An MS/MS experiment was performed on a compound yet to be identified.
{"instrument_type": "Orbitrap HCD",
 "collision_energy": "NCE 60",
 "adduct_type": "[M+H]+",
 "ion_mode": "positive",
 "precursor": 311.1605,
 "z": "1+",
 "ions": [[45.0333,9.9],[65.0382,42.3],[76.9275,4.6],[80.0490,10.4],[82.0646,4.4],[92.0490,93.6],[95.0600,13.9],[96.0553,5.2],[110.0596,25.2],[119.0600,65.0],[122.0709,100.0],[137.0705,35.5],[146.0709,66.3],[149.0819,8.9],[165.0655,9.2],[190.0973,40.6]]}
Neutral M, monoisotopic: 310.1542
Ion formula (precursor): C16H19N6O+
What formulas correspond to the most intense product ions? 146.0709 C8H8N3+; 122.0709 C6H8N3+; 119.0600 C7H7N2+
Give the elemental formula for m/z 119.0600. C7H7N2+
Neutral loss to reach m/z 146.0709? C8H11N3O
So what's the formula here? C16H18N6O
Sum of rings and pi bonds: 11
Can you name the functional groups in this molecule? amide; aniline nitrogen; piperazine; pyrimidine
Compound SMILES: O=C(c1cc(C2CC2)ncn1)N1CCN(c2ncccn2)CC1
